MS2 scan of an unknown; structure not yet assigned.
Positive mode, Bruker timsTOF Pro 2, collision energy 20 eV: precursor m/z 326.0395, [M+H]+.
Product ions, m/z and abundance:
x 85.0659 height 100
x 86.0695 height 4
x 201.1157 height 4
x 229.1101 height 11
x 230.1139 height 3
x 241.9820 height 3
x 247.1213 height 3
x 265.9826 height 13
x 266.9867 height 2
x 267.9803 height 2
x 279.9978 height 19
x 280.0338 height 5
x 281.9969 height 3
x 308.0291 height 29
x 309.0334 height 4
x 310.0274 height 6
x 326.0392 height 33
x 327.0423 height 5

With [M+H]+ as the ion type, we get M = 326.0395 - 1.0073 = 325.0322.
Elemental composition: C14H16BrNO3, +2.7 ppm, RDBE 7.
Assign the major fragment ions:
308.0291 C14H15BrNO2+, loss of water (H2O)
280.0338 C13H15BrNO+, loss of CH2O2
279.9978 C12H11BrNO2+, loss of C2H6O
265.9826 C11H9BrNO2+, loss of C3H8O
229.1101 C14H15NO2+, loss of BrH2O
201.1157 C13H15NO+, loss of CH2BrO2
85.0659 C5H9O+, loss of C9H8BrNO2
Explained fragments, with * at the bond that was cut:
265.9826 *C(*)(C)C(=O)N1CCOc2cc(Br)ccc21
85.0659 *C1(C)CCCO1
The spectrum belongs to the C14H16BrNO3 compound c12cc(Br)ccc1N(C(=O)C1(C)CCCO1)CCO2.
